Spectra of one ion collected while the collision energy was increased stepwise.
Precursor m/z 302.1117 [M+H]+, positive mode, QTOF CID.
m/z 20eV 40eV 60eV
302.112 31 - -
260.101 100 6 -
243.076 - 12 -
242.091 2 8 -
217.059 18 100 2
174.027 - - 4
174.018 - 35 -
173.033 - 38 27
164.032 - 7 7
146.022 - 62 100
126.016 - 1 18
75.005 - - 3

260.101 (C11H13F3N3O+) dominates at low energy and 146.022 (C6H3F3N+) at high energy.
FRAGMENTS	260.101 C11H13F3N3O+, 243.076 C11H10F3N2O+, 217.059 C9H8F3N2O+, 174.018 C7H3F3NO+, 173.033 C7H4F3N2+, 146.022 C6H3F3N+, 126.016 C6H2F2N+
FORMULA	C13H14F3N3O2
SMILES	CC(=O)N1CCN(C(=O)c2ccc(C(F)(F)F)cn2)CC1
